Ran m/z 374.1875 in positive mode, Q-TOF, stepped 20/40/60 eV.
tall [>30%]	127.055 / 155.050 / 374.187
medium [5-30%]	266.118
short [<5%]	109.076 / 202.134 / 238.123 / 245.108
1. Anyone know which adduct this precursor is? [M+H]+
2. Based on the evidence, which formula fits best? C23H23N3O2
3. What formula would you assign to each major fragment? 266.118 C17H16NO2+; 155.050 C11H7O+; 127.055 C10H7+; 109.076 C6H9N2+
4. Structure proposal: Cc1ccc(NC(=O)C2CCCN(C(=O)c3ccc4ccccc4c3)C2)nc1
5. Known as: N-(5-methylpyridin-2-yl)-1-(naphthalene-2-carbonyl)piperidine-3-carboxamide
